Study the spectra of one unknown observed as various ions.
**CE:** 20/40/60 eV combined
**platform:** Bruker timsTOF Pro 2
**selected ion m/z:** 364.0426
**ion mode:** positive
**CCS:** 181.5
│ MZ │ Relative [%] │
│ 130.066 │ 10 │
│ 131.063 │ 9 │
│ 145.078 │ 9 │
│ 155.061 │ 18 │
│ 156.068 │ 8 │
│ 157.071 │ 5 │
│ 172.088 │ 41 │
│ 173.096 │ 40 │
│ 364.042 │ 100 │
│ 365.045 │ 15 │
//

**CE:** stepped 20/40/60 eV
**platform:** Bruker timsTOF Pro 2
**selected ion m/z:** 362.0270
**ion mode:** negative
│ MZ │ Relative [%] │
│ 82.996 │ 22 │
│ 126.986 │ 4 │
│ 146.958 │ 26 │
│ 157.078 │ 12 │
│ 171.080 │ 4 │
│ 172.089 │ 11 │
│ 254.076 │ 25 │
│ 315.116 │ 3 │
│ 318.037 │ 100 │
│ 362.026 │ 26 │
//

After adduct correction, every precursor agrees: 363.0353 from 364.0426 as [M+H]+; 363.0343 from 362.0270 as [M-H]-.
formula	C15H13N3O4S2
fragments	from the [M-H]- precursor, 318.037 C14H12N3O2S2-, 172.089 C10H10N3-, 157.078 C10H9N2-, 146.958 C4H3O2S2-, 82.996 C4H3S-
smiles	c1cccc(-n2nc(NS(=O)(=O)c3ccc(C(=O)O)s3)cc2C)c1
name	5-[(5-methyl-1-phenyl-1H-pyrazol-3-yl)sulfamoyl]thiophene-2-carboxylic acid
